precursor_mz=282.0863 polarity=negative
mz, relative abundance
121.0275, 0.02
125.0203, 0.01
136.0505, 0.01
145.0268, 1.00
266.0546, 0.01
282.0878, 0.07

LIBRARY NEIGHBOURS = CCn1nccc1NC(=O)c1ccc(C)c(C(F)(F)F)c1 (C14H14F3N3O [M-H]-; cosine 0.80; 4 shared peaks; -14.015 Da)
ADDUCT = [M-H]-
NEUTRAL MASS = 283.0932
CANDIDATE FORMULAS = C13H12F3N3O (+1.2 ppm), C9H14N7O2P (-3.8 ppm), C15H13N3O3 (-7.5 ppm), C13H18ClN3S (+9.1 ppm); 28 CHNOPSFCl formulas within 10 ppm
FORMULA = C13H12F3N3O
SMILES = c1(C(F)(F)F)cccc(C(=O)Nc2cc(C)nn2C)c1
INSTRUMENT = Bruker timsTOF Pro 2
COLLISION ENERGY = 40 eV
CCS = 161.7
